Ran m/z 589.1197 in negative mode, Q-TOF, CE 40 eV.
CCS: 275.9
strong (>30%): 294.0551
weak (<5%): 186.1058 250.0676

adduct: [2M-H]-
formula: C12H13N3O4S
fragments: 294.0551 C12H12N3O4S-
